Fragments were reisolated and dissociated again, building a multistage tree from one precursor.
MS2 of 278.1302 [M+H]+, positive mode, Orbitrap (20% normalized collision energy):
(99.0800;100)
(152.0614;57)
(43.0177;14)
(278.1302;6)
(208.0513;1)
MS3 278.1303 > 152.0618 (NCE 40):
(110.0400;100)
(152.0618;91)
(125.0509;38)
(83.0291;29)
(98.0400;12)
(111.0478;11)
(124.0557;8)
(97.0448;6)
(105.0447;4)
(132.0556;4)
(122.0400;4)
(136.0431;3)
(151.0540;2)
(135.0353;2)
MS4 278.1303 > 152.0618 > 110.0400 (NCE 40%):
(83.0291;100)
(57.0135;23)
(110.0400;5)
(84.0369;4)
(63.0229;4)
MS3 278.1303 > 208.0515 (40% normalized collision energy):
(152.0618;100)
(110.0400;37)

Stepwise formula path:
C14H17FN3O2+ -(C7H10O2)-> C7H7FN3+ -(CH2N2)-> C6H5FN+
C14H17FN3O2+ -(C5H10)-> C9H7FN3O2+
formula: C14H16FN3O2
smiles: CC1CC(C)C(C(=O)Nc2n[nH]c3cc(F)ccc23)O1
